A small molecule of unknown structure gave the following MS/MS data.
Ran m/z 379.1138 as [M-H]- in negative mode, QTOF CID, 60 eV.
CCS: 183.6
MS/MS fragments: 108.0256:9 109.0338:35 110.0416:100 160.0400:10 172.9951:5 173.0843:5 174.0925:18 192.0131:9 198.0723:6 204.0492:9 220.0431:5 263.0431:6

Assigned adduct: [M-H]-. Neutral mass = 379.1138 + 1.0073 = 380.1211 Da.
141 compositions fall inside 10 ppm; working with C18H21FN2O4S (+1.2 ppm; RDBE 9).
Here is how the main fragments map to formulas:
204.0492 C11H10NOS-, loss of C7H10FNO3
174.0925 C11H12NO-, loss of C7H8FNO3S
172.9951 C6H4FNO2S-, loss of C12H16NO2
110.0416 C6H5FN-, loss of C12H15NO4S
108.0256 C6H3FN-, loss of C12H17NO4S
Fragment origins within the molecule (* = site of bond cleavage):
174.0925 *CN(CC)C(=O)c1cc(*)ccc1C
172.9951 *S(=O)(=O)Nc1ccc(F)cc1
110.0416 *Nc1ccc(F)cc1
108.0256 *Nc1ccc(F)cc1
Answer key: N-ethyl-5-[(4-fluorophenyl)sulfamoyl]-N-(2-hydroxyethyl)-2-methylbenzamide (C18H21FN2O4S); SMILES CCN(CCO)C(=O)c1cc(S(=O)(=O)Nc2ccc(F)cc2)ccc1C
